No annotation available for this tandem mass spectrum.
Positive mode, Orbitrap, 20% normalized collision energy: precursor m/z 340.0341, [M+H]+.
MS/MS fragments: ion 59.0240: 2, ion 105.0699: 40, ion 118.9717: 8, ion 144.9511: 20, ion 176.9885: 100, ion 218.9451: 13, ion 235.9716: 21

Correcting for [M+H]+, the parent compound comes out at 340.0341 - 1.0073 = 339.0268 Da.
52 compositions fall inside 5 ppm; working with C14H14ClN3OS2 (+0.4 ppm; RDBE 9).
Fragment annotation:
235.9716 C6H7ClN3OS2+, loss of C8H8
218.9451 C6H4ClN2OS2+, loss of C8H11N
176.9885 C5H6ClN2OS+, loss of C9H9NS
144.9511 C5H2ClOS+, loss of C9H13N3S
118.9717 C4H4ClS+, loss of C10H11N3OS
105.0699 C8H9+, loss of C6H6ClN3OS2
Product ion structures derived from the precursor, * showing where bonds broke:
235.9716 *NC(=S)NNC(=O)c1ccc(Cl)s1
218.9451 *C(=S)NNC(=O)c1ccc(Cl)s1
176.9885 *NNC(=O)c1ccc(Cl)s1
144.9511 *C(=O)c1ccc(Cl)s1
Compound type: Organoheterocyclic compounds > Thiophenes > Thiophene carboxylic acids and derivatives
The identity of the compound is N(C(=S)NNC(=O)c1ccc(Cl)s1)C(C)c1ccccc1, formula C14H14ClN3OS2.
